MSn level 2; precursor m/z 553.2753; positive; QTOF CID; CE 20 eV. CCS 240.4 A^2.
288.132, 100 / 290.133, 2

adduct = [2M+Na]+
formula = C13H19N3O3
fragments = 288.132 C13H19N3NaO3+
